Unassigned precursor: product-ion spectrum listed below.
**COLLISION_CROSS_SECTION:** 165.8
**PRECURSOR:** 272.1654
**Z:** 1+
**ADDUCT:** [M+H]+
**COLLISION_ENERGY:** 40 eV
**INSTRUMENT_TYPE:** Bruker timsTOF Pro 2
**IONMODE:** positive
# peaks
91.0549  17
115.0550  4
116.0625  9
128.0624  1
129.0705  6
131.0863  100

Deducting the [M+H]+ adduct from the precursor gives 272.1654 - 1.0073 = 271.1581 Da.
A 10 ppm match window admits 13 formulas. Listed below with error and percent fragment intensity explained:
C10H21N7S +0.8 ppm, 92%
C8H23FN5O2P +2.9 ppm, 80%
C17H21NO2 +3.3 ppm, 100%
C10H18FN7O +9.0 ppm, 93%
Fragments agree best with C17H21NO2, which has 8 rings plus double bonds and a +3.3 ppm error.
Observed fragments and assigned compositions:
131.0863 C10H11+, loss of C7H11NO2
129.0705 C10H9+, loss of C7H13NO2
116.0625 C9H8+, loss of C8H14NO2
115.0550 C9H7+, loss of C8H15NO2
91.0549 C7H7+, loss of C10H15NO2; benzyl/tropylium
Matched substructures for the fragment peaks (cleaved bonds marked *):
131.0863 *Cc1ccc2c(c1)CCC2
129.0705 *Cc1ccc2c(c1)CCC2
116.0625 *c1ccc2c(c1)CCC2
115.0550 *c1ccc2c(c1)CCC2
Taken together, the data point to c1(CN2C3CCC2C(C(=O)O)C3)ccc2c(c1)CCC2 (C17H21NO2).
